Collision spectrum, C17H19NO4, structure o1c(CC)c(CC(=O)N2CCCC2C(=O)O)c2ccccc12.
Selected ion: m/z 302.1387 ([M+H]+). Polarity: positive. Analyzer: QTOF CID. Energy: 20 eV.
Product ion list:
#Product m/z|INTENSITY
70.065|0.32
116.071|0.95
159.081|0.73
256.134|0.29
302.140|1.00
Collision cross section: 167.1
